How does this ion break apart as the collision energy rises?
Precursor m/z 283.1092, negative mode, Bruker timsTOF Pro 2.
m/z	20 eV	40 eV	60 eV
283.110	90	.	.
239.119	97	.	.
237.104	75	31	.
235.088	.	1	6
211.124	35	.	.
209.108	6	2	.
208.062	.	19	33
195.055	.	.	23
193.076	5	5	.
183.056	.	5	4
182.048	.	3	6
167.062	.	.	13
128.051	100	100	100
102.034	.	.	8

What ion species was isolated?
[M-H]-
Candidate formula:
C16H16N2O3
Proper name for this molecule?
1-(isoquinoline-8-carbonyl)piperidine-2-carboxylic acid
Translate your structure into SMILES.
O=C(O)C1CCCCN1C(=O)c1cccc2ccncc12
